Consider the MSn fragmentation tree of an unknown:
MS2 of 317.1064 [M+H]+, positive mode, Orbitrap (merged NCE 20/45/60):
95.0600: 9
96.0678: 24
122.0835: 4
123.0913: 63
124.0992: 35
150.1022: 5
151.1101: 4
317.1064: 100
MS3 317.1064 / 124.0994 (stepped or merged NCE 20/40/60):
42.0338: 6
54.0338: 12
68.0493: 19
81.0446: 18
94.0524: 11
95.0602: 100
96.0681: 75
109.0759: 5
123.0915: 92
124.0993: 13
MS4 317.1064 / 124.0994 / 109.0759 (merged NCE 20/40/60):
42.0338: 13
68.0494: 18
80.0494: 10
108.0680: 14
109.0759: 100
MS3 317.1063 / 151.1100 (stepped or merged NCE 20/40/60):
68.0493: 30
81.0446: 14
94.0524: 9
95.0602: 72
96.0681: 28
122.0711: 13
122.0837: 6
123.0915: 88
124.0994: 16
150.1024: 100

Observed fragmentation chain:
C15H17N4O2S+, minus C8H5N2O2S gives C7H12N2+, minus CH3 gives C6H9N2+
C15H17N4O2S+, minus C7H4NO2S gives C8H13N3+
- Formula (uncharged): C15H16N4O2S
- Can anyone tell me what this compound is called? 4-({3-ETHYL-3H,4H,5H,6H,7H-IMIDAZO[4,5-C]PYRIDIN-5-YL}SULFONYL)BENZONITRILE
- 2D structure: CCn1cnc2c1CN(S(=O)(=O)c1ccc(C#N)cc1)CC2
